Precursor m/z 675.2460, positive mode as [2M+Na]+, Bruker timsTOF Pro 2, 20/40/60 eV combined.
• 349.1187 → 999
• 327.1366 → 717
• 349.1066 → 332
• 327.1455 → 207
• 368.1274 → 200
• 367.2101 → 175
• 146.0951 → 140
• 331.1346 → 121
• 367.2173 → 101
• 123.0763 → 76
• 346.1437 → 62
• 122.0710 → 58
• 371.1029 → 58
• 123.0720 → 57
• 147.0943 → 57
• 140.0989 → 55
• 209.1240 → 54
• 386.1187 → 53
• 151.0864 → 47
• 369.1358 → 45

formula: C16H15FN6O
fragments: 349.1187 C16H15FN6NaO+, 122.0710 C6H8N3+
smiles: c1(-c2ccc(F)cc2)cc(C(=O)NCc2nnc3n2CCC3)n[nH]1
